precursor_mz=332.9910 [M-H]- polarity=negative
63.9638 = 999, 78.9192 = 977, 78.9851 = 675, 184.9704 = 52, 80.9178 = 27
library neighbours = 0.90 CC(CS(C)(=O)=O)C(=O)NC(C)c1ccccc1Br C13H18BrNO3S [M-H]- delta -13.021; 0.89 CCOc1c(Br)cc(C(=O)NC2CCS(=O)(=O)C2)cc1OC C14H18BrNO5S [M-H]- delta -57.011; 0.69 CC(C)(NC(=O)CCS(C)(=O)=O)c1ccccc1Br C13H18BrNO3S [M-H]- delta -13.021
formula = C11H15BrN2O3S
precursor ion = C11H14BrN2O3S-
groups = amide; sulfone; pyridine; aryl bromide
smiles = Cc1nc(NC(=O)CCCS(C)(=O)=O)ccc1Br
instrument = Bruker timsTOF Pro 2
collision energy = 60 eV
ccs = 166.1
